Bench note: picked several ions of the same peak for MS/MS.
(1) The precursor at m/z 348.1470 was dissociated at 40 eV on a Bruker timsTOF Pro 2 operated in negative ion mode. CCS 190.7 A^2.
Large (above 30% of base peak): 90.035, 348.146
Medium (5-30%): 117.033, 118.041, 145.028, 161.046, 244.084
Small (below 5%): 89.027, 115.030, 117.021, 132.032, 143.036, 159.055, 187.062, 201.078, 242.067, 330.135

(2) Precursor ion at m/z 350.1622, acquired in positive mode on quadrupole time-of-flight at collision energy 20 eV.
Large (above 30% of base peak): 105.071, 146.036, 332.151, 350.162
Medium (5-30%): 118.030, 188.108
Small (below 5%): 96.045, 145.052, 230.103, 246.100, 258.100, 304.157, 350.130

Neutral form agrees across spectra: 349.1543 from 348.1470 as [M-H]-; 349.1549 from 350.1622 as [M+H]+.
{"formula": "C19H19N5O2", "fragments": "from the [M-H]- precursor, 244.084 C11H10N5O2-, 161.046 C7H5N4O-, 143.036 C7H3N4-, 118.041 C6H4N3-, 117.033 C8H5O-", "smiles": "Cc1ccc(CN2CCC(NC(=O)c3ccc4[nH]nnc4c3)C2=O)cc1"}
